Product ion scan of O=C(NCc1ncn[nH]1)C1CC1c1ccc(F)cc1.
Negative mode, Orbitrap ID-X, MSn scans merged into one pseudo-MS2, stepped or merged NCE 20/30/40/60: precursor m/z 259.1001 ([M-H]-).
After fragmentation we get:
(41.0143, 14);
(41.9982, 49) [CNO-];
(68.0252, 29) [C2H2N3-];
(81.0332, 3) [C3H3N3-];
(97.0518, 7) [C3H5N4-];
(98.0357, 25);
(178.0668, 56) [C10H9FNO-];
(259.0994, 100) [C13H12FN4O-]
